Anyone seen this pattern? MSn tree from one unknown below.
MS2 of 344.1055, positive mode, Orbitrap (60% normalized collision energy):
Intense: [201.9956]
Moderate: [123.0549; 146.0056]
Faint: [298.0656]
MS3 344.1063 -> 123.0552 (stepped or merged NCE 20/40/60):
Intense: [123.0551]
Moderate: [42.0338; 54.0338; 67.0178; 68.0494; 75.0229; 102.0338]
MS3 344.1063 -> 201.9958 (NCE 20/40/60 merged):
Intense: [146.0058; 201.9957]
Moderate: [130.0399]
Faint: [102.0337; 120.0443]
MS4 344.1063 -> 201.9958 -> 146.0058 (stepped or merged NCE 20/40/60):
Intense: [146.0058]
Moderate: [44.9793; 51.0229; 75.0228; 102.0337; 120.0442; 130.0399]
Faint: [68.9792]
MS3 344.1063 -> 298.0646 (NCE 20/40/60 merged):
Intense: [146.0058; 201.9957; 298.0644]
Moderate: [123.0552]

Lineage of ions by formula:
C17H18N3O3S+ -(C11H11NO2S)-> C6H7N2O+
C17H18N3O3S+ -(C7H14N2O)-> C10H4NO2S+ -(C2O2)-> C8H4NS+
C17H18N3O3S+ -(C2H6O)-> C15H12N3O2S+
{"adduct": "[M+H]+", "formula": "C17H17N3O3S", "smiles": "c12ccccc1c(C(=O)OCC)c(NC(=O)c1c(C)cnn1C)s2"}
